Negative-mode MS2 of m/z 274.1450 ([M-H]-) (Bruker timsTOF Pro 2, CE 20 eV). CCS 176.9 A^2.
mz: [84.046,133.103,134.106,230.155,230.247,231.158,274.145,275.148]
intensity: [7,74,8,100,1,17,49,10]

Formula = C16H21NO3
Rdbe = 7
Groups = carboxylic acid; amide; benzene ring
Name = 1-{[2-(2,4,6-trimethylphenyl)ethyl]carbamoyl}cyclopropane-1-carboxylic acid
Smiles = Cc1cc(C)c(CCNC(=O)C2(C(=O)O)CC2)c(C)c1
